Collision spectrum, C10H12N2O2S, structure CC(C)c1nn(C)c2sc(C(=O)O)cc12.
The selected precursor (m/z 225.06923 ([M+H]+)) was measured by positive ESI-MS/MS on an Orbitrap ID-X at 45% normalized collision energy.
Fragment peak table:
x = [183.02214, 167.99857, 165.01144, 157.00626, 156.01102, 138.02429, 112.02112, 110.00549, 106.05211, 81.06951, 43.05399, 41.03838]
i = [100, 32, 39, 23, 71, 99, 38, 25, 55, 40, 24, 26]
